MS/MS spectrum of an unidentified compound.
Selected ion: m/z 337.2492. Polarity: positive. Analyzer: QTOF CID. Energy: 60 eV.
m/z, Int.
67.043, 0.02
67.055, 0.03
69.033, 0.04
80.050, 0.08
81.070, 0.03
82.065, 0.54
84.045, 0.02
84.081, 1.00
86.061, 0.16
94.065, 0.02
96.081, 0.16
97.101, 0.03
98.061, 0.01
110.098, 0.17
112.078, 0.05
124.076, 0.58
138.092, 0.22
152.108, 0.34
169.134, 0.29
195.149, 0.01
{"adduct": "[M+H]+", "neutral_mass": "336.2413", "diagnostic_ions": "84.081 = tetrahydropyridinium (piperidine type)", "formula": "C19H32N2O3", "rdbe": "5", "smiles": "CC1CCCC(OC(C)C(=O)N2CCC(N3CCCC3=O)CC2)C1"}
